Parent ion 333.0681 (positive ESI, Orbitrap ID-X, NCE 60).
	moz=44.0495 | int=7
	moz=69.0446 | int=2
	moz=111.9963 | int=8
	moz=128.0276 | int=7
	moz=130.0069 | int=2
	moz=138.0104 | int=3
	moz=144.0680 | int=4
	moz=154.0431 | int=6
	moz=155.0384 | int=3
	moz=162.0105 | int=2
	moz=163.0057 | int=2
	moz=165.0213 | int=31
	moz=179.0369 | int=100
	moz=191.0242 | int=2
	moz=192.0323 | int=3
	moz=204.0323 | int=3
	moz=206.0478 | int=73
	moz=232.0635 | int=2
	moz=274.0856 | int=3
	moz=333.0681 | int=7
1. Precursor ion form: [M+H]+
2. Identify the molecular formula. C14H13ClN6S
3. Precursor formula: C14H14ClN6S+
4. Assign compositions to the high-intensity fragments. 206.0478 C10H9ClN3+; 192.0323 C9H7ClN3+; 165.0213 C8H6ClN2+; 155.0384 C5H7N4S+; 154.0431 C6H8N3S+; 128.0276 C4H6N3S+; 111.9963 C3H2N3S+; 44.0495 C2H6N+
5. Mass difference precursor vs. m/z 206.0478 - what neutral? C4H5N3S
6. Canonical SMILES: c1cc(Cl)cc2c(N3CCN(c4cnsn4)CC3)ncnc12
